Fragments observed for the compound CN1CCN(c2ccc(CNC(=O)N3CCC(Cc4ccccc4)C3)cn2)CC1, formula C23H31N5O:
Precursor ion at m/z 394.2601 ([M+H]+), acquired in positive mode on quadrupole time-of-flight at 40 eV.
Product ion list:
Large, 30-100%:
176.0827 [C9H10N3O+],190.1345 [C11H16N3+]
Medium, 5-30%:
133.0768 [C8H9N2+],121.0766 [C7H9N2+],233.1406 [C12H17N4O+],337.2041 [C20H25N4O+],202.0987 [C11H12N3O+]
Small, 0-5%:
178.1353 [C10H16N3+],161.1078 [C10H13N2+],147.0922 [C9H11N2+]
Collision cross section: 209.9
